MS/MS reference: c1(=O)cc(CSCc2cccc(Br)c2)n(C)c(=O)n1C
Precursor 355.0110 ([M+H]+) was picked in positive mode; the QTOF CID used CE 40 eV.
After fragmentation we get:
154.074,1.000
141.066,0.900
168.965,0.622
185.039,0.197
97.052,0.131
125.071,0.090
355.012,0.064
126.055,0.041
84.044,0.020
Collision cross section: 161.4
